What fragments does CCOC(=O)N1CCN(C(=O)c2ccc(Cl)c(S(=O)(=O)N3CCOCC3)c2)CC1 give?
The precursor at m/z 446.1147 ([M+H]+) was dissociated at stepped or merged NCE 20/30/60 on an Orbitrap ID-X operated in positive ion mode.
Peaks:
306.0196 100
288.0092 77 C11H11ClNO4S+
84.0441 63 C4H6NO+
446.1145 42 C18H25ClN3O6S+
154.9894 33
418.0835 21 C16H21ClN3O6S+
202.9567 16 C7H4ClO3S+
301.0407 16 C12H14ClN2O3S+
139.0059 14
56.0494 13 C3H6N+
138.9943 13 C7H4ClO+
374.0929 11 C15H21ClN3O4S+
167.0011 9
129.0102 6
85.0517 6 C4H7NO+
